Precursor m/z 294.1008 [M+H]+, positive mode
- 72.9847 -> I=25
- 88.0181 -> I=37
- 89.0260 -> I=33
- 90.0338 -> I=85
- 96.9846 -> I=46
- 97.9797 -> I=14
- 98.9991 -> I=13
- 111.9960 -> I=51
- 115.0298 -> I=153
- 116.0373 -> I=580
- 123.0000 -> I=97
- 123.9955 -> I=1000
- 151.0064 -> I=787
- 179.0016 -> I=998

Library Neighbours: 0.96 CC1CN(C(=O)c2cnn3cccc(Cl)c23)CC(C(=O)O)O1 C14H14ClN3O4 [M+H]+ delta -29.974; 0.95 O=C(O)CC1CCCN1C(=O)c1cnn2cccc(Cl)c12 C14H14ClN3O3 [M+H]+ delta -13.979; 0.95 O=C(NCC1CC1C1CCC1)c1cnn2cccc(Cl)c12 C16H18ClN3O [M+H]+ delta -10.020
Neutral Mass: 293.0931
Candidate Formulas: C7H15F4N5OS (+0.6 ppm), C14H16ClN3O2 (+1.4 ppm), C20H11N3 (-6.1 ppm), C15H11N5O2 (+7.7 ppm); 39 CHNOPSFCl formulas within 10 ppm
Formula: C14H16ClN3O2
Precursor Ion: C14H17ClN3O2+
Smiles: CCOC1CC(NC(=O)c2cnn3cccc(Cl)c23)C1
Name: 4-chloro-N-[(1s,3s)-3-ethoxycyclobutyl]pyrazolo[1,5-a]pyridine-3-carboxamide
Instrument: Bruker timsTOF Pro 2
Collision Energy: 60 eV
Ccs: 162.8
